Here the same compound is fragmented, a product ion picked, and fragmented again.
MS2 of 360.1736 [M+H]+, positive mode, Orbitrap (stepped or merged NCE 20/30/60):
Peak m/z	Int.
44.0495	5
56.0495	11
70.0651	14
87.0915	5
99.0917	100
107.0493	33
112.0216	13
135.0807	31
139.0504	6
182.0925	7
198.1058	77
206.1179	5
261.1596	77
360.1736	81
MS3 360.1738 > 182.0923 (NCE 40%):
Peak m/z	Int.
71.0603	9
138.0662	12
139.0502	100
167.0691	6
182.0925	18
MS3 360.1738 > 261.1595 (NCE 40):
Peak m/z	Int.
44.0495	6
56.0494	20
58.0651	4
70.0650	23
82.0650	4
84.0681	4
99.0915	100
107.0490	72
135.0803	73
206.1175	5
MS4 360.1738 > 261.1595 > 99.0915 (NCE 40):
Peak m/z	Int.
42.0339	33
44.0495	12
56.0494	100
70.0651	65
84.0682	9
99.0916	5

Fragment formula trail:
C19H26N3O2S+ -(C4H5NS)-> C15H21N2O2+ -(C10H10O2)-> C5H11N2+
Formula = C19H25N3O2S
Smiles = CCOc1ccc(CC(=O)N2CCN(Cc3nc(C)cs3)CC2)cc1
